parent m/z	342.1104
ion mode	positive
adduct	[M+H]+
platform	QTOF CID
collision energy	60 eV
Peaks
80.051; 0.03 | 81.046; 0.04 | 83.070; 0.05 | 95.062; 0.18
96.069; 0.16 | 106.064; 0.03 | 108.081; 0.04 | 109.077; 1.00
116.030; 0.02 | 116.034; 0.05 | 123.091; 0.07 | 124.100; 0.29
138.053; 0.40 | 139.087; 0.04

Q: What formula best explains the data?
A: C12H18F3N3O3S
Q: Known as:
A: 1-[(1-ethyl-3,5-dimethyl-1H-pyrazol-4-yl)sulfonyl]-3-(trifluoromethyl)pyrrolidin-3-ol
Q: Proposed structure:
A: CCn1nc(C)c(S(=O)(=O)N2CCC(O)(C(F)(F)F)C2)c1C
